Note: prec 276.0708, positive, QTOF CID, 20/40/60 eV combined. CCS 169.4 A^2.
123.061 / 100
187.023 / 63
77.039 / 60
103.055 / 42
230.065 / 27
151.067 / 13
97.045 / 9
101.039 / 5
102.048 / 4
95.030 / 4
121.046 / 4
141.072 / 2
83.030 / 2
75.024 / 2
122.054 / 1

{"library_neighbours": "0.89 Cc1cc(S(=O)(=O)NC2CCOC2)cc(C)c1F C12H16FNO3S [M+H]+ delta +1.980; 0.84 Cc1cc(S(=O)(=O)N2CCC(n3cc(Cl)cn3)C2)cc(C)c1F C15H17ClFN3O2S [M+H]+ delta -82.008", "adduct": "[M+H]+", "neutral_mass": "275.0628", "candidate_formulas": "C10H13NO8 (-2.2 ppm), C11H14FNO4S (+2.8 ppm), C8H12F3NO6 (+6.7 ppm), C14H13NO3S (+6.9 ppm); 31 CHNOPSFCl formulas within 10 ppm", "formula": "C11H14FNO4S", "fragments": "230.065 C10H13FNO2S+; 187.023 C8H8FO2S+; 123.061 C8H8F+; 121.046 C8H6F+", "name": "2-(N-methyl-4-fluoro-3,5-dimethylbenzenesulfonamido)acetic acid", "smiles": "Cc1cc(S(=O)(=O)N(C)CC(=O)O)cc(C)c1F"}
